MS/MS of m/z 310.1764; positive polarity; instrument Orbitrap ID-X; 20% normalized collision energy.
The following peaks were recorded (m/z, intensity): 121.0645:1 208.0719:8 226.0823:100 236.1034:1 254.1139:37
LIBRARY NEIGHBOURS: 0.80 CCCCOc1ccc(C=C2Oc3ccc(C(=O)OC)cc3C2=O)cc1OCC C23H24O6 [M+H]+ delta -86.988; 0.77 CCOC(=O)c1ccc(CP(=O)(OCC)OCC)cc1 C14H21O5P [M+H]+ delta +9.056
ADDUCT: [M+H]+
NEUTRAL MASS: 309.1689
CANDIDATE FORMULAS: C15H29ClFNS (-0.7 ppm), C15H23N3O4 (+0.9 ppm), C13H25F2N3OS (+1.6 ppm), C16H19N7 (-3.5 ppm), C9H24N7O3P (+4.2 ppm); 10 CHNOPSFCl formulas within 5 ppm
FORMULA: C15H23N3O4
FRAGMENTS: 254.1139 C11H16N3O4+; 226.0823 C9H12N3O4+; 208.0719 C9H10N3O3+
SMILES: O(CC)C(=O)c1nn(C)c2c1CN(C(=O)OC(C)(C)C)CC2
